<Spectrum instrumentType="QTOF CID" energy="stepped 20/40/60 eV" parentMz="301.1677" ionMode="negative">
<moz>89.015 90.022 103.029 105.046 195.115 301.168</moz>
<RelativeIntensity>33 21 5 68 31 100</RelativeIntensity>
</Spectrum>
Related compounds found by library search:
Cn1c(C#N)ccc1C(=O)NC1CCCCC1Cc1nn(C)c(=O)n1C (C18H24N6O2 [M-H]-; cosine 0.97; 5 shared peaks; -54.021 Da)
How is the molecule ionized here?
[M-H]-
Which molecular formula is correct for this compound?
C16H22N4O2
Which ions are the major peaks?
195.115 C10H15N2O2-; 105.046 C6H5N2-; 89.015 C5HN2-
Which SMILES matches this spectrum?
Cn1c(C#N)ccc1C(=O)NC1CCCC1N1CCC(O)C1
